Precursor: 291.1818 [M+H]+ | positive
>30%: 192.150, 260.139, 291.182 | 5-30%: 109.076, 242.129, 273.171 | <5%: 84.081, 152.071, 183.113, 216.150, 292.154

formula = C15H22N4O2
fragments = 260.139 C14H18N3O2+; 242.129 C14H16N3O+; 192.150 C11H18N3+
neutral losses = CH5N (methylamine) to 260.139
smiles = CNC(=O)CC(=O)N1CCCC1CNc1cccc(C)n1
instrument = Bruker timsTOF Pro 2
collision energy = 20 eV
ccs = 165.6
